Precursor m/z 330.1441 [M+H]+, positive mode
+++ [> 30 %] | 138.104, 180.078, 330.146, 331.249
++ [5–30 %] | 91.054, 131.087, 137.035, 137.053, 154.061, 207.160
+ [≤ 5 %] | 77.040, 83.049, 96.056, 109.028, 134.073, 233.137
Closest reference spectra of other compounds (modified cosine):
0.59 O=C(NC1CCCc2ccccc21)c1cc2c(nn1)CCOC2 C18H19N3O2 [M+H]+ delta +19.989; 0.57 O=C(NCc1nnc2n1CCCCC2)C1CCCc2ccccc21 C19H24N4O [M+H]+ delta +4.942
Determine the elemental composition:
C17H19N3O4
Assign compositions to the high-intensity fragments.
180.078 C8H10N3O2+; 138.104 C7H12N3+; 137.035 C6H5N2O2+; 131.087 C10H11+; 91.054 C7H7+
The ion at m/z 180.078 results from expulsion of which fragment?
C9H10O2
Structure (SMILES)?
CC(NC(=O)c1ccc(=O)n(C)n1)C(Cc1ccccc1)C(=O)O
Which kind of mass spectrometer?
Bruker timsTOF Pro 2
CE:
20/40/60 eV combined
CCS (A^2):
248.8
